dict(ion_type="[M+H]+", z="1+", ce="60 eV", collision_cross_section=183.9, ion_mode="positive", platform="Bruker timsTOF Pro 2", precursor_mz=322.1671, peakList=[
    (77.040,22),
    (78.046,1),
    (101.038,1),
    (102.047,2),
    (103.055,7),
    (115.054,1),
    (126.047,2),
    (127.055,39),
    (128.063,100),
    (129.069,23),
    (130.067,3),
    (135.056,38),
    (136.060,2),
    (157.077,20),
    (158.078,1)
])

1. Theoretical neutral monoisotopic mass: 321.1590
2. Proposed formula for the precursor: C18H20N5O+
3. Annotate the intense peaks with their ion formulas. 157.077 C10H9N2+; 135.056 C7H7N2O+; 77.040 C6H5+
4. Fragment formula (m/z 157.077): C10H9N2+
5. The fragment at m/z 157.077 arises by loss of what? C8H11N3O
6. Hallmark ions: 77.040 = phenyl
7. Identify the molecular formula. C18H19N5O
8. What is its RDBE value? 12
9. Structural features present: amide; benzene ring; pyrazole
10. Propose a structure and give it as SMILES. CN(Cc1cc(-c2ccccc2)[nH]n1)C(=O)c1cc(C2CC2)[nH]n1
11. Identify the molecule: 5-cyclopropyl-N-methyl-N-[(5-phenyl-1H-pyrazol-3-yl)methyl]-1H-pyrazole-3-carboxamide
